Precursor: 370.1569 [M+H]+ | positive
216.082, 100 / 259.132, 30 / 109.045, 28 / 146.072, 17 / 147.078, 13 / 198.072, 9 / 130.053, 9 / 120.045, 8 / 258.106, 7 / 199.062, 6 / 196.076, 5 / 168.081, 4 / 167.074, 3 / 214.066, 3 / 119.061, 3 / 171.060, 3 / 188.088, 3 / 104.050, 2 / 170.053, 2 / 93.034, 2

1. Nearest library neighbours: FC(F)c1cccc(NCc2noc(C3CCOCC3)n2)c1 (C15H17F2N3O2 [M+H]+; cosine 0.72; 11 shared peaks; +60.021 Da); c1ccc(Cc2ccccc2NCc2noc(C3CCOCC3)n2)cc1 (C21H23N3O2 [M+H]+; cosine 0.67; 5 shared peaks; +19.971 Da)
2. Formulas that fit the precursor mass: C20H20FN3O3 (+2.0 ppm), C16H19N9S (+3.3 ppm), C12H24FN5O5S (+3.8 ppm), C10H21ClF5N7 (+7.9 ppm); 77 CHNOPSFCl formulas within 10 ppm
3. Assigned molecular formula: C20H20FN3O3
4. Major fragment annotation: 258.106 C14H13FN3O+; 216.082 C13H11FNO+; 198.072 C13H9FN+; 196.076 C13H10NO+; 168.081 C12H10N+; 167.074 C12H9N+; 146.072 C8H8N3+; 109.045 C7H6F+
5. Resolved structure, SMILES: Fc1cccc(Oc2ccccc2NCc2noc(C3CCOCC3)n2)c1
6. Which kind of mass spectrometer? Bruker timsTOF Pro 2
7. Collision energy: 20/40/60 eV combined
8. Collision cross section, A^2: 196.1
